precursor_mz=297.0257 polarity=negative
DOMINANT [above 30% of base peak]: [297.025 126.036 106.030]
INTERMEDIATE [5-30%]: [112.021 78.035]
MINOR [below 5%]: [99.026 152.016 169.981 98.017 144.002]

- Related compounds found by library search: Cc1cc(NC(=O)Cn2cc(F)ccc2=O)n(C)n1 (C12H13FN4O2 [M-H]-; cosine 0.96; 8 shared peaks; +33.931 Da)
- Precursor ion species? [M-H]-
- Molecular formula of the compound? C13H9ClF2N2O2
- Name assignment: N-(2-chloro-4-fluorophenyl)-2-(5-fluoro-2-oxo-1,2-dihydropyridin-1-yl)acetamide
- SMILES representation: O=C(Cn1cc(F)ccc1=O)Nc1ccc(F)cc1Cl
- MS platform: Bruker timsTOF Pro 2
- Which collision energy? 20/40/60 eV combined
- CCS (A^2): 160.3
